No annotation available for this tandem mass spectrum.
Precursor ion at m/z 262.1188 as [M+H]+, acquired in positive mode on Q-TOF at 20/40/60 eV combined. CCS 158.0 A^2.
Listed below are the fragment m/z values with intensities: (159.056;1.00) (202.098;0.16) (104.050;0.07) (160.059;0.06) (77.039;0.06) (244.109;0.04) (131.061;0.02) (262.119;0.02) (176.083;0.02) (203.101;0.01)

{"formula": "C13H15N3O3", "smiles": "CC(CC(=O)O)NC(=O)c1nn(C)c2ccccc12"}
